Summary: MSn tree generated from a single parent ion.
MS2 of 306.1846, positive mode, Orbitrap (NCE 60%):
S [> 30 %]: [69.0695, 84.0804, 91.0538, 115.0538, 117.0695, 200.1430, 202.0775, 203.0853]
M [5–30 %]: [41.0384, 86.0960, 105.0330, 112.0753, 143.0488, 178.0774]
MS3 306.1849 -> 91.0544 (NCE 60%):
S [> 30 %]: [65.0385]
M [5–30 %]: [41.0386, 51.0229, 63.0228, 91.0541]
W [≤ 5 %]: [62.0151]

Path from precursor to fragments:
C21H24NO+ -(C14H17NO)-> C7H7+
1. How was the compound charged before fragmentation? [M+H]+
2. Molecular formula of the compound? C21H23NO
3. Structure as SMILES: O=C(C1CC1(c1ccccc1)c1ccccc1)N1CCCCC1
